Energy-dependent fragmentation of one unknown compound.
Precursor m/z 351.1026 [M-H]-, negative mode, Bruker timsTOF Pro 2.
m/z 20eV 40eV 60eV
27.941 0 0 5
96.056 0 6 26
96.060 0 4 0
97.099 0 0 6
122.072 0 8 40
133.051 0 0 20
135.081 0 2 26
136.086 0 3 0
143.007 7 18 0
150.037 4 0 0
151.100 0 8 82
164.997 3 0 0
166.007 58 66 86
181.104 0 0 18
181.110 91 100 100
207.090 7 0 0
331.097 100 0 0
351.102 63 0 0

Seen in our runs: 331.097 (C16H16ClN4O2-) tops the low-energy scan, 181.110 (C8H13N4O-) tops the high-energy scan.
1. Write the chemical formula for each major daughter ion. 331.097 C16H16ClN4O2-, 181.110 C8H13N4O-, 166.007 C8H5ClNO-, 143.007 C7H5ClF-, 133.051 C6H5N4-, 122.072 C6H8N3-, 96.056 C4H6N3-
2. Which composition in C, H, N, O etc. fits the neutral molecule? C16H18ClFN4O2
3. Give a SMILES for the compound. c1ccc(Cl)c(CC(=O)NCC2CCOC2c2nnc(C)[nH]2)c1F
4. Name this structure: 2-(2-chloro-6-fluorophenyl)-N-{[(2S,3S)-2-(5-methyl-4H-1,2,4-triazol-3-yl)oxolan-3-yl]methyl}acetamide
